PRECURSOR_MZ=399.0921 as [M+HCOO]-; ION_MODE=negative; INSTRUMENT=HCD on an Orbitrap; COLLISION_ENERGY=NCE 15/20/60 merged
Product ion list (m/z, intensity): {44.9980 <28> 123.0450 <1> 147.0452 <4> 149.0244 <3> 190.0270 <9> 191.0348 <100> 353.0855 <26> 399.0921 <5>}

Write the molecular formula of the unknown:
C16H18O9
Canonical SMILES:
Cc1cc(=O)c2c(O)cc(OC3OC(CO)C(O)C(O)C3O)cc2o1
Common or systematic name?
Undulatoside A
Organism(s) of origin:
Sinoadina racemosa, Pancratium biflorum, Helichrysum arenarium
